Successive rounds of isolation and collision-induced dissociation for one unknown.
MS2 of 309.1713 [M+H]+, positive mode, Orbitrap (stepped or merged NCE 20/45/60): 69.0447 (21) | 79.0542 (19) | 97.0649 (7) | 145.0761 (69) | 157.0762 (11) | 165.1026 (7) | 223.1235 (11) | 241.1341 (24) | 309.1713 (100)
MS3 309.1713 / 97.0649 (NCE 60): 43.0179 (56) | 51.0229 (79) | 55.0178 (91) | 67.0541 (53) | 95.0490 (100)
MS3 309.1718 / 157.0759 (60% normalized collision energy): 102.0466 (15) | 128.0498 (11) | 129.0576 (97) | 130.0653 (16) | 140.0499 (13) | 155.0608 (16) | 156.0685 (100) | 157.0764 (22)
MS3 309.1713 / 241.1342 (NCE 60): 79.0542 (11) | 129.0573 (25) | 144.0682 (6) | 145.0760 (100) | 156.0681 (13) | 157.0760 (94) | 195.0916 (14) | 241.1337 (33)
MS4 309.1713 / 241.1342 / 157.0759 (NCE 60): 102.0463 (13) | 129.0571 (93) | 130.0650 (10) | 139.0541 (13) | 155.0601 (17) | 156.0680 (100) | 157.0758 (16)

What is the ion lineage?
C18H21N4O+, minus C12H12N4 gives C6H9O+
C18H21N4O+, minus C8H12N2O gives C10H9N2+
C18H21N4O+, minus C3H4N2 gives C15H17N2O+, minus C5H8O gives C10H9N2+
1. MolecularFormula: C18H20N4O
2. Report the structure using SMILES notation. OC1CC(Cn2cccn2)CC1Nc1ccnc2ccccc12
